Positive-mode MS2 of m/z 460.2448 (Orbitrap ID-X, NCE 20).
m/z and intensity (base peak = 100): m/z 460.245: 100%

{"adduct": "[M+H]+", "formula": "C25H29N7O2"}
